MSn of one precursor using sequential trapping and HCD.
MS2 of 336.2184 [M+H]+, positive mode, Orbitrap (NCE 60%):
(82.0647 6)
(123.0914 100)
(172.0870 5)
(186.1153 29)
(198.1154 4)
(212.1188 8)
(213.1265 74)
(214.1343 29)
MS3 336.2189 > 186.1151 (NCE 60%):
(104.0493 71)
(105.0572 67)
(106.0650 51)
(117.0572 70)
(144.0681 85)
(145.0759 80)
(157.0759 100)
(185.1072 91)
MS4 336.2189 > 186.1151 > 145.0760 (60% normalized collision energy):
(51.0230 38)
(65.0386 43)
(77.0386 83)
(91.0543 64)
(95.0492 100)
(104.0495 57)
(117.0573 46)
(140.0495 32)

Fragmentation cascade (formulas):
C20H26N5+ -(C8H12N3)-> C12H14N2+ -(C3H5)-> C9H9N2+
1. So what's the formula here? C20H25N5
2. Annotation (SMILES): Cc1cc(C(C)Nc2ccc(-c3cn4c(n3)CCCC4)cc2)nn1C
